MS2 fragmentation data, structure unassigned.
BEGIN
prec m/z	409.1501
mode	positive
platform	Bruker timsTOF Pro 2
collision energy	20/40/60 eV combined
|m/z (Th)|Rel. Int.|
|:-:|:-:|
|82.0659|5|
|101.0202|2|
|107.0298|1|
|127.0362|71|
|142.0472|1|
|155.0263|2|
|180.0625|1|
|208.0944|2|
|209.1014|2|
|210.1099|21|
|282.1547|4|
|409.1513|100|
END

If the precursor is [M+H]+, then M = 409.1501 - 1.0073 = 408.1428 Da.
Taking C21H23ClF2N2O2 from the 174 candidates at 10 ppm (+3.0 ppm error, RDBE 10).
Explained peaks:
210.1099 C12H14F2N+, loss of C9H10ClNO2
127.0362 C7H5F2+, loss of C14H19ClN2O2
82.0659 C5H8N+, loss of C16H16ClF2NO2
The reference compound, CC(Oc1ccccc1Cl)C(=O)NC1CCN(Cc2ccc(F)c(F)c2)CC1, has the formula C21H23ClF2N2O2.
